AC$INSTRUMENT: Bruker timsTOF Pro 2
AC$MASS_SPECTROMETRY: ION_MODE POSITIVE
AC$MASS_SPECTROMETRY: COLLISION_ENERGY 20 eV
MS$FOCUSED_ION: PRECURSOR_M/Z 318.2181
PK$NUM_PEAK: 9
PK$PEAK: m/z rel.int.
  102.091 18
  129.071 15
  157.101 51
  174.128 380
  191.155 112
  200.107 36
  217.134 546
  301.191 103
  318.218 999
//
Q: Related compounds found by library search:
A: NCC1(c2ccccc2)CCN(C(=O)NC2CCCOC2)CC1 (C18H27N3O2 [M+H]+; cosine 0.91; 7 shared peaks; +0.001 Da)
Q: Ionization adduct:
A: [M+H]+
Q: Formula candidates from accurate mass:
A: C18H27N3O2 (+1.6 ppm), C13H28ClN7 (+4.3 ppm), C13H27F4N3O (+5.7 ppm); 12 CHNOPSFCl formulas within 10 ppm
Q: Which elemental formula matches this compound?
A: C18H27N3O2
Q: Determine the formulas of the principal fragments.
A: 217.134 C13H17N2O+; 191.155 C12H19N2+; 174.128 C12H16N+
Q: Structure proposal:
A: NCC1(c2ccccc2)CCN(C(=O)NCC2CCCO2)CC1
